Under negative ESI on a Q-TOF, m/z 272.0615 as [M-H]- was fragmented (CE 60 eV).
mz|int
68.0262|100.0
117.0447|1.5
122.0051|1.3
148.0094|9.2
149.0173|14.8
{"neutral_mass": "273.0684", "formula": "C12H11N5OS", "fragments": "149.0173 C7H5N2S-; 148.0094 C7H4N2S-; 68.0262 C2H2N3-", "groups": "amide, benzene ring, thiazole", "smiles": "c12ccccc1nc(NC(=O)CCn1cncn1)s2"}
